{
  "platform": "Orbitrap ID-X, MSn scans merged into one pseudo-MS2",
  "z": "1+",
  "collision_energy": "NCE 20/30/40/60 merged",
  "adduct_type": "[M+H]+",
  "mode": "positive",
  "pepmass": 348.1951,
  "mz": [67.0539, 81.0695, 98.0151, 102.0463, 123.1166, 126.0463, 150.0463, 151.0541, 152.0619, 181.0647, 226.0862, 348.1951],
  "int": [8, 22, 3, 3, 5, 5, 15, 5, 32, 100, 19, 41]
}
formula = C23H25NO2
precursor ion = C23H26NO2+
smiles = c12ccccc1Oc1ccccc1C2C(=O)NC(C)C1CC2CCC1C2
